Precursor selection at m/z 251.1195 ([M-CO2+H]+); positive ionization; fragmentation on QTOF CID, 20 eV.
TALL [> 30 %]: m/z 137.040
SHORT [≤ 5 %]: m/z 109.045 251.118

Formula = C14H15FN2O4
Precursor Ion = C13H16FN2O2+
Fragments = 137.040 C8H6FO+; 109.045 C7H6F+
Diagnostic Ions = 109.045 = fluorobenzyl
Smiles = Cc1cc(C(=O)N2CCN(C(=O)C(=O)O)CC2)ccc1F
